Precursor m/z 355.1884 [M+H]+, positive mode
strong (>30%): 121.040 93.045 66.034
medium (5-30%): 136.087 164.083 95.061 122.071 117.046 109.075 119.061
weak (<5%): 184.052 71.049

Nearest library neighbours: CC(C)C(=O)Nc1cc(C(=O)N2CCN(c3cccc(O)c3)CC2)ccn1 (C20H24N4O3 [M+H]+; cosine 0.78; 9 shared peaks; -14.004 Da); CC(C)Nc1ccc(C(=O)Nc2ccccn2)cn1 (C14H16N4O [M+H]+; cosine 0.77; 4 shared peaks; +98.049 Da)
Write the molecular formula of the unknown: C18H22N6O2
Interpreted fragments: 164.083 C8H10N3O+, 136.087 C7H10N3+, 121.040 C6H5N2O+, 93.045 C5H5N2+, 66.034 C4H4N+
What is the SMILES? CC(C)C(=O)Nc1cc(C(=O)N2CCN(c3cnccn3)CC2)ccn1
Instrument: Bruker timsTOF Pro 2
CE: 60 eV
Collision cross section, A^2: 180.2
